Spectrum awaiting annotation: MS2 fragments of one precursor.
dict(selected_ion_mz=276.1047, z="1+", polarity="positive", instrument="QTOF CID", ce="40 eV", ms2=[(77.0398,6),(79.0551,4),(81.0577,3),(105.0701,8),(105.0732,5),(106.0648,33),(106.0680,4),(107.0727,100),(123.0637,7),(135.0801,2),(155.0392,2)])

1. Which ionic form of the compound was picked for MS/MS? [M+H]+
2. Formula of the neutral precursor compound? C15H17NO2S
3. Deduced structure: Cc1ccc(S(=O)(=O)Nc2ccccc2C)c(C)c1
4. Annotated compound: 2,4-dimethyl-N-(2-methylphenyl)benzene-1-sulfonamide
